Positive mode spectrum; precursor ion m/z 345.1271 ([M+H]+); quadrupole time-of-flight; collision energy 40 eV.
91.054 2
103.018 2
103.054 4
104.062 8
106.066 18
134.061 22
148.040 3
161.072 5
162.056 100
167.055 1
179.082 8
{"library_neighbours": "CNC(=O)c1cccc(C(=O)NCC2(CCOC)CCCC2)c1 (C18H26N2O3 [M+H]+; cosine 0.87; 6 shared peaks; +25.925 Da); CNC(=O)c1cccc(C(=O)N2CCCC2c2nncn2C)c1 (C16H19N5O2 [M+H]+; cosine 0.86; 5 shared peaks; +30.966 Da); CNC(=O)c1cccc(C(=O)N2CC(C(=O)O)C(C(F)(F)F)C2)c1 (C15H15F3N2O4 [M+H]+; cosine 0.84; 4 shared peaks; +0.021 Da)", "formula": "C18H20N2O3S", "fragments": "162.056 C9H8NO2+, 134.061 C8H8NO+, 106.066 C7H8N+", "groups": "amide; benzene ring", "smiles": "O=C(NC(CS(C)=O)c1ccccc1)c1cccc(C(=O)NC)c1"}
